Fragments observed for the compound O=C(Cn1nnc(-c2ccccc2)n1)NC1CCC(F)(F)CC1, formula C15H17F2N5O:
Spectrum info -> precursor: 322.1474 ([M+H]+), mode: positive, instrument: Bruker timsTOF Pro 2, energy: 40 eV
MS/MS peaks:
79.0547 19 C6H7+
94.0658 20
97.0457 31
99.0609 100 C6H8F+
104.0502 44
108.0813 20 C7H10N+
114.0722 37 C6H9FN+
128.0879 94 C7H11FN+
134.0783 41 C6H10F2N+
148.0936 24 C7H12F2N+
156.0830 42 C8H11FNO+
176.0895 47 C8H12F2NO+
CCS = 182.7
